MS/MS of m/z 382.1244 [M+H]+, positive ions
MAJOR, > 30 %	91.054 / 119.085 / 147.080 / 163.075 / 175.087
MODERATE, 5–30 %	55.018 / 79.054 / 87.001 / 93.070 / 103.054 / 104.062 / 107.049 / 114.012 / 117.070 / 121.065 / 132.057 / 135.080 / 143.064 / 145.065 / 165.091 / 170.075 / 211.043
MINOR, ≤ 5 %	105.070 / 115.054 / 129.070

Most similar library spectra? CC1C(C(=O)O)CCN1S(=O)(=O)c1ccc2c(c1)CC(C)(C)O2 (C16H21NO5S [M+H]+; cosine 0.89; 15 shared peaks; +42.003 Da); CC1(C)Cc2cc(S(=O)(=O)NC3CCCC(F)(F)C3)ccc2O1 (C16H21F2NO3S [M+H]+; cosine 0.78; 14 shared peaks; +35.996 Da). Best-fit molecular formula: C17H23N3O3S2. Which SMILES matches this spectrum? C1c2cc(S(=O)(=O)NCc3nnc(C(C)(C)C)s3)ccc2OC1(C)C. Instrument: Orbitrap ID-X. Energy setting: 60% (normalized).
